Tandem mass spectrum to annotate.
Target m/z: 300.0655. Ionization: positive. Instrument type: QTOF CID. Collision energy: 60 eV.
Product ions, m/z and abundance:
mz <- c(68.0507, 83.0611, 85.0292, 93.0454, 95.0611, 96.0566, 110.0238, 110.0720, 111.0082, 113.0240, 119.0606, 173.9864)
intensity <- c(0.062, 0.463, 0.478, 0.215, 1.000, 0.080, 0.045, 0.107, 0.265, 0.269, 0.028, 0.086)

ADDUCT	[M+H]+
FORMULA	C11H13N3O5S
NAME	methyl 5-{[(3-methyl-1H-pyrazol-4-yl)methyl]sulfamoyl}furan-2-carboxylate
SMILES	COC(=O)c1ccc(S(=O)(=O)NCc2c[nH]nc2C)o1
